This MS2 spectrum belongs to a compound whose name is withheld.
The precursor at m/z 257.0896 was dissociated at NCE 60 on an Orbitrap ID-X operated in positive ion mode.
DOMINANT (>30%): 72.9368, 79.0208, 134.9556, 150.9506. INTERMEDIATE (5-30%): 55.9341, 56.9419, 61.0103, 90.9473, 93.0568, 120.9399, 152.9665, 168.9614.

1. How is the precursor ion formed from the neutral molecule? [M+Na]+
2. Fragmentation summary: 93.0568 C6H7N+
3. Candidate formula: C12H14N2O3
4. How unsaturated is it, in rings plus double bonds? 7
5. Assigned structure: O=C(O)C1CCN(C(=O)c2ccccn2)CC1
